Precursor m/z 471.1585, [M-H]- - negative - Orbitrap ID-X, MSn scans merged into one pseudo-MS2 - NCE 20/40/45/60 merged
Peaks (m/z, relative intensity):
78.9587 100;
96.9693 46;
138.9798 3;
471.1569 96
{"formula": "C22H30FO8P", "smiles": "CC1CC2C3CCC4=CC(=O)C=CC4(C)C3(F)C(O)CC2(C)C1(O)C(=O)COP(=O)(O)O", "name": "dexamethasone phosphate"}
